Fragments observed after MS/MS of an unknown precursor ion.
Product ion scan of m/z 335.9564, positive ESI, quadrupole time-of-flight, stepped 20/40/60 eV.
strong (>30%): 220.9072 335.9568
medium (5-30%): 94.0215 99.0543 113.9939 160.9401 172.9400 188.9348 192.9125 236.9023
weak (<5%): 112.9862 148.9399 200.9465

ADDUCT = [M+H]+
FORMULA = C8H7BrFN5O2S
RDBE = 7
SMILES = Cn1nnc(NS(=O)(=O)c2ccc(Br)cc2F)n1
